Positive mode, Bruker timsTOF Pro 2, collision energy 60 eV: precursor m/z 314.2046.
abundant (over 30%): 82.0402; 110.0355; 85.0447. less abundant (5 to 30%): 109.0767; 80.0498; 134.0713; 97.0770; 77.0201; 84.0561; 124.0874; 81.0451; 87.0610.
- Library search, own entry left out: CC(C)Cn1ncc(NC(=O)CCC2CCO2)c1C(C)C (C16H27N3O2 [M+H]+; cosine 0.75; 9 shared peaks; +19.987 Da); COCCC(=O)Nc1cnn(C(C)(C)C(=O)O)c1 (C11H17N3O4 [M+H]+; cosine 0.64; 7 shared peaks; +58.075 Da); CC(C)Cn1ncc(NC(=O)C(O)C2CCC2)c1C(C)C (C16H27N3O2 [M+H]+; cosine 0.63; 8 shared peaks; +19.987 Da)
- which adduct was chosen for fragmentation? [M+H]+
- Neutral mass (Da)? 313.1966
- Which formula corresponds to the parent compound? C16H25F2N3O
- How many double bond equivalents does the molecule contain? 5
- Structural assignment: CC(C)Cn1ncc(NC(=O)CC2CC(F)(F)C2)c1C(C)C
